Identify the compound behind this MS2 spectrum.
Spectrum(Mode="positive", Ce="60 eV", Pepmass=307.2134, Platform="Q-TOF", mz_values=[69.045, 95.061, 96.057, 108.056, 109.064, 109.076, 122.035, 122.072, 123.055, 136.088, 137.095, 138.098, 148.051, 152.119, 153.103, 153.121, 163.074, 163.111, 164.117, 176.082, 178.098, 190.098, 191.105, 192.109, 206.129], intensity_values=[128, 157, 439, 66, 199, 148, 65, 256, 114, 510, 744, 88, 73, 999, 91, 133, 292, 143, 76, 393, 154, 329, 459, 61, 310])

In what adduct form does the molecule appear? [M+H]+
What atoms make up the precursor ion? C16H27N4O2+
Assign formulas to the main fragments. 190.098 C10H12N3O+, 176.082 C9H10N3O+, 152.119 C8H14N3+, 136.088 C7H10N3+, 96.057 C4H6N3+
Which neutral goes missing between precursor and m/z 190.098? C6H15NO
Neutral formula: C16H26N4O2
Tentative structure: CC(C)(C)C(=O)NCCC(=O)Nc1cnc(C(C)(C)C)nc1
Identified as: N-{2-[(2-tert-butylpyrimidin-5-yl)carbamoyl]ethyl}-2,2-dimethylpropanamide
